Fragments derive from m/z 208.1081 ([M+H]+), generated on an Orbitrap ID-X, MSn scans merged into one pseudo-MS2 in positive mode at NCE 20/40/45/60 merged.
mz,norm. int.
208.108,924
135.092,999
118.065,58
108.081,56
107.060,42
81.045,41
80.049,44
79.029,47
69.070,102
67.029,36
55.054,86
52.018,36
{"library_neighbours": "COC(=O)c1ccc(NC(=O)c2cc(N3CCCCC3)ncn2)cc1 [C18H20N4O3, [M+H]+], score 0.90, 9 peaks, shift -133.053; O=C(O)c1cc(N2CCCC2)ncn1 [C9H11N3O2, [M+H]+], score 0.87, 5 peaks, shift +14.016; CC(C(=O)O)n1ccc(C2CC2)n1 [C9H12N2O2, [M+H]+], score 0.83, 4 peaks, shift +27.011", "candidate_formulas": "C10H13N3O2 (+0.2 ppm), C5H14ClN7 (+4.4 ppm)", "formula": "C10H13N3O2", "smiles": "O=C(O)c1cc(N2CCCCC2)ncn1"}
